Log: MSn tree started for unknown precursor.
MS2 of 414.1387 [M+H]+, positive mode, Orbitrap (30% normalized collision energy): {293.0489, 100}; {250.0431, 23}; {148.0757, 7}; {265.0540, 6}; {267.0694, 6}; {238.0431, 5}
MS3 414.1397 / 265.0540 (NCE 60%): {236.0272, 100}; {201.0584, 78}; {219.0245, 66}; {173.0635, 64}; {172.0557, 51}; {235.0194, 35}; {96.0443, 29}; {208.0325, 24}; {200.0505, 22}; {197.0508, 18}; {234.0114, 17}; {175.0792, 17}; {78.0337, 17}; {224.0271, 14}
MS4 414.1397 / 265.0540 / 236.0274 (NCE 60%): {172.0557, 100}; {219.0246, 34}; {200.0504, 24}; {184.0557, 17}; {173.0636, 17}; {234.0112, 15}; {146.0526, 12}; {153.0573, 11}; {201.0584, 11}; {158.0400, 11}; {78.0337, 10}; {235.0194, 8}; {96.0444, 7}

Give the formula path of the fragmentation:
C22H22ClFN3O2+, minus C9H11NO gives C13H11ClFN2O+, minus CH3N gives C12H8ClFNO+
Formula: C22H21ClFN3O2
Smiles: c1(NC(=O)N2CCc3c(c(=O)c4ccc(Cl)c(F)c4n3C)C2)cc(C)ccc1C
